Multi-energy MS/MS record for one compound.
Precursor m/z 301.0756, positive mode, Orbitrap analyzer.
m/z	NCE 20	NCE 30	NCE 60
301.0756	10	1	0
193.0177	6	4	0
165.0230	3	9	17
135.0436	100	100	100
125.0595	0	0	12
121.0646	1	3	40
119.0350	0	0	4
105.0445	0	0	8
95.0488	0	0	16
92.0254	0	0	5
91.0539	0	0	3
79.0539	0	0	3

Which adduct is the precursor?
[M+H]+
Annotated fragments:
165.0230 C6H5N4S+; 135.0436 C8H7O2+; 121.0646 C8H9O+; 95.0488 C6H7O+
Formula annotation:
C14H12N4O2S
Inferred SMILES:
COc1ccc(C(=O)CSc2ncnc3nc[nH]c23)cc1
Name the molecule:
1-(4-methoxyphenyl)-2-(7H-purin-6-ylsulfanyl)ethanone
